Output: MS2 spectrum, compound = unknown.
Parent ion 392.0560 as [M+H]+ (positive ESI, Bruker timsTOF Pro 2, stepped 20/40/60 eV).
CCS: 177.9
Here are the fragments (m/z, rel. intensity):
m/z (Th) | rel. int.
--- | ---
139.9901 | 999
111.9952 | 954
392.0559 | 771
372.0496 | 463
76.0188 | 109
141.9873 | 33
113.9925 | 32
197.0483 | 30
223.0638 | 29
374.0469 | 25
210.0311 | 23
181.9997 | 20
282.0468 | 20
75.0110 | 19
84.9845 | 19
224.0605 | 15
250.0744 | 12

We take [M+H]+, so the intact neutral weighs 392.0560 - 1.0073 = 391.0487 Da.
191 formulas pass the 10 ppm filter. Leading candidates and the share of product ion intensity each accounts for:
C9H10F5N7O3S +0.3 ppm, 100%
C16H11ClFN5O4 +0.9 ppm, 100%
C15H11FN5O5P +1.4 ppm, 100%
C14H13ClF3N5OS +1.5 ppm, 100%
C12H12F2N5O6P -1.5 ppm, 100%
While C14H13ClF3N5OS and C9H10F5N7O3S explain an equal share of the peaks, the assignment goes to C14H13ClF3N5OS (+1.5 ppm, RDBE 9).
Key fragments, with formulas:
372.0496 C14H13ClF2N5OS+, loss of hydrogen fluoride (FH)
197.0483 C9H10ClN2O+, loss of C5H4F3N3S
139.9901 C6H3ClNO+, loss of C8H11F3N4S
111.9952 C5H3ClN+, loss of C9H11F3N4OS
Interpreted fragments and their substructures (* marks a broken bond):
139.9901 *C(=O)c1cncc(Cl)c1
111.9952 *c1cncc(Cl)c1
The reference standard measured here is 1-(5-chloropyridine-3-carbonyl)-4-[5-(trifluoromethyl)-1,3,4-thiadiazol-2-yl]-1,4-diazepane, C14H13ClF3N5OS, s1c(N2CCCN(C(=O)c3cncc(Cl)c3)CC2)nnc1C(F)(F)F.
